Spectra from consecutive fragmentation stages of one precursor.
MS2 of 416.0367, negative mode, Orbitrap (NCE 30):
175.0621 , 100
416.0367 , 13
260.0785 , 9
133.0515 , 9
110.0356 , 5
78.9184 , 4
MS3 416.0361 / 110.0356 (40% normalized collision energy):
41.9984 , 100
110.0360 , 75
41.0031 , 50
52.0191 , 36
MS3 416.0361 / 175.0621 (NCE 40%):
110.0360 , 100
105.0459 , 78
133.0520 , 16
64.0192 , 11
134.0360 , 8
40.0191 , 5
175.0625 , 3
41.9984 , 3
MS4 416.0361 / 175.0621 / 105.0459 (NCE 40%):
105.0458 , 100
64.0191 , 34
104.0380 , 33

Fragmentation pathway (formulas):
C17H15BrN5O3-, minus C9H8BrNO2 gives C8H7N4O-
Adduct: [M-H]-
Formula: C17H16BrN5O3
Smiles: Cc1c(C(=O)NCC(O)c2cccc(Br)c2)cnn1-c1ccc(=O)[nH]n1
